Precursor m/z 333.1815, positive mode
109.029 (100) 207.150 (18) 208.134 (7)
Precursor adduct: [M+H]+
Formula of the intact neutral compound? C18H24N2O4
Deduced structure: Cc1occc1C(=O)NCC(CC(C)C)NC(=O)c1ccoc1C
MS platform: Bruker timsTOF Pro 2
CE: 40 eV
Collision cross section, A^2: 182.5
